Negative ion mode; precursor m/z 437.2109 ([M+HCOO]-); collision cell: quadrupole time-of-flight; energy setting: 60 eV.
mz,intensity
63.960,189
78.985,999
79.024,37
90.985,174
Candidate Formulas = C21H32N2O3S (-1.7 ppm), C21H29FN2O4 (+4.0 ppm), C18H30F6O2 (-5.9 ppm), C14H32F3N4O3P (-9.5 ppm); 65 CHNOPSFCl formulas within 10 ppm
Formula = C21H32N2O3S
Fragments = 90.985 C2H3O2S-, 78.985 CH3O2S-
Groups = amide, sulfone, tertiary amine, benzene ring
Smiles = CC(C)c1ccc(C2(C(=O)NCCN3CCS(=O)(=O)CC3)CCCC2)cc1
Name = N-[2-(1,1-dioxo-1lambda6-thiomorpholin-4-yl)ethyl]-1-[4-(propan-2-yl)phenyl]cyclopentane-1-carboxamide
